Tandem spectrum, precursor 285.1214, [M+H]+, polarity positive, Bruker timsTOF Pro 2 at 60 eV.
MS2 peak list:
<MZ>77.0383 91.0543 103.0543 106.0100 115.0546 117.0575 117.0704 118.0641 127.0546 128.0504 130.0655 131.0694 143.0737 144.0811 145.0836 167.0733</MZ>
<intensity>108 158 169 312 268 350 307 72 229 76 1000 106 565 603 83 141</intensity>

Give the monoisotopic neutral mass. 284.1136
Which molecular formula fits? C14H15F3N2O
rdbe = 7
Write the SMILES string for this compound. O=C(CCCc1c[nH]c2ccccc12)NCC(F)(F)F
